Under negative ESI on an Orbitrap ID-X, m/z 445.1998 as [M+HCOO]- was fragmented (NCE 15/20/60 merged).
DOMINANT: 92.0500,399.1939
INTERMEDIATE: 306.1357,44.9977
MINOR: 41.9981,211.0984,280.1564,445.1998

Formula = C23H24N6O
Precursor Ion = C24H25N6O3-
Fragments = 399.1939 C23H23N6O-; 306.1357 C17H16N5O-; 92.0500 C6H6N-
Rdbe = 15
Groups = urea, benzene ring, pyridine, pyrrolidine, pyrimidine
Smiles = c1ccccc1NC(=O)N1CCC(Nc2nc(-c3cccnc3)nc3c2CCC3)C1
